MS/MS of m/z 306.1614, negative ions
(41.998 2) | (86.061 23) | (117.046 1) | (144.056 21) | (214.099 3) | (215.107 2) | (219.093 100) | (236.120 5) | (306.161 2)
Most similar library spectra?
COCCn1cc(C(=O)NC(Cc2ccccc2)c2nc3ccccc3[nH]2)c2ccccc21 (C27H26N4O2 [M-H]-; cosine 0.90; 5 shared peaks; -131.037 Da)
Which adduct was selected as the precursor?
[M-H]-
Provide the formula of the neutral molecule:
C19H21N3O
Annotation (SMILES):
CC(C)C(=O)NC(Cc1ccccc1)c1nc2ccccc2[nH]1
MS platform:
Orbitrap ID-X
Energy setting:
NCE 45
